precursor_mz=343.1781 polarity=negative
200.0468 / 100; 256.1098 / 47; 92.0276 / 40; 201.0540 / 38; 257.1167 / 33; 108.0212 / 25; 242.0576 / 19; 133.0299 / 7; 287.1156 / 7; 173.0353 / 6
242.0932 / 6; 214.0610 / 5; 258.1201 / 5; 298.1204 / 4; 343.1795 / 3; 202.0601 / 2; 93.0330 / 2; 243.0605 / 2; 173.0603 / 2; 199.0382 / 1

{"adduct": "[M-H]-", "neutral_mass": "344.1848", "formula": "C18H24N4O3", "rdbe": "9", "groups": "amide, benzene ring, pyrazole", "name": "N-(1-tert-butyl-1H-pyrazol-3-yl)-3-[(dimethylcarbamoyl)methoxy]benzamide", "smiles": "CN(C)C(=O)COc1cccc(C(=O)Nc2ccn(C(C)(C)C)n2)c1", "instrument": "Bruker timsTOF Pro 2", "collision_energy": "40 eV", "ccs": "191.0"}
